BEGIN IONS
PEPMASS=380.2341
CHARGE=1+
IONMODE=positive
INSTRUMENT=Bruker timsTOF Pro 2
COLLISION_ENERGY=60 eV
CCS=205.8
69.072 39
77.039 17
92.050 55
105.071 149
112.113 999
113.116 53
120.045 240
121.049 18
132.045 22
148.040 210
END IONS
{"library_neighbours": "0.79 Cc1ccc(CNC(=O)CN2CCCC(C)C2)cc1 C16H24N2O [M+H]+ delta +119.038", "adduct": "[M+H]+", "candidate_formulas": "C15H31ClFN7O (+1.5 ppm), C23H29N3O2 (+2.2 ppm), C15H30F5N3O2 (+2.7 ppm), C18H35FNO4P (-5.1 ppm), C19H35ClFNO3 (-5.6 ppm); 36 CHNOPSFCl formulas within 10 ppm", "formula": "C23H29N3O2", "fragments": "148.040 C8H6NO2+, 120.045 C7H6NO+, 112.113 C7H14N+, 105.071 C8H9+, 92.050 C6H6N+, 69.072 C5H9+", "rdbe": "11", "smiles": "Cc1ccc(CNC(=O)c2ccccc2NC(=O)CN(C)C2CCCC2)cc1", "name": "2-{2-[cyclopentyl(methyl)amino]acetamido}-N-[(4-methylphenyl)methyl]benzamide"}
